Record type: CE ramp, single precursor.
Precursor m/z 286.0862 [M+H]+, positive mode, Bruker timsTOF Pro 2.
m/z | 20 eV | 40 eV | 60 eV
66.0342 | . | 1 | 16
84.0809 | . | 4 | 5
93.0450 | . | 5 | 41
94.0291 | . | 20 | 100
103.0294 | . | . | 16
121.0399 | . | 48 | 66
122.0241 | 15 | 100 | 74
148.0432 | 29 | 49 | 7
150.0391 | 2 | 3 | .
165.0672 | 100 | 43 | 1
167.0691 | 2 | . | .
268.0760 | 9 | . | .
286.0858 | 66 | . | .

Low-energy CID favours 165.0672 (C8H9N2O2+), whereas high-energy CID favours 94.0291 (C5H4NO+).
Dominant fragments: 165.0672 C8H9N2O2+, 148.0432 C5H10NO2S+, 122.0241 C6H4NO2+, 121.0399 C6H5N2O+, 103.0294 C6H3N2+, 94.0291 C5H4NO+, 93.0450 C5H5N2+, 66.0342 C4H4N+
Give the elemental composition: C11H15N3O4S
Identify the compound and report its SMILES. O=C(NCCN1CCCS1(=O)=O)c1cccnc1O
